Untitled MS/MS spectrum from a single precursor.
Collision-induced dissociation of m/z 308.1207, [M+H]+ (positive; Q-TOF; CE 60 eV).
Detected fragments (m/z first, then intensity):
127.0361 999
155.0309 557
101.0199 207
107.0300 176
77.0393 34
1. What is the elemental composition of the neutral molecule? C15H15F2N3O2
2. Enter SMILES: Cc1noc(C2CCN(C(=O)c3cc(C)c(F)cc3F)C2)n1
3. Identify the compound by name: 5-[1-(2,4-difluoro-5-methylbenzoyl)pyrrolidin-3-yl]-3-methyl-1,2,4-oxadiazole
